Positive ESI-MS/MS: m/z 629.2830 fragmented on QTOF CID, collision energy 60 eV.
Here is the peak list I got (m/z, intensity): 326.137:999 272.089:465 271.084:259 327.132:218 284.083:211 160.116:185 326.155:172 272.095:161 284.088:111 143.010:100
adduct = [2M+Na]+
formula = C17H21NO4
precursor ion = C34H42N2NaO8+
fragments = 326.137 C17H21NNaO4+; 284.088 C14H15NNaO4+; 272.089 C13H15NNaO4+; 143.010 C7H4NaO2+
smiles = CC1(C(=O)O)CCN(C(=O)c2ccccc2OCC2CC2)C1
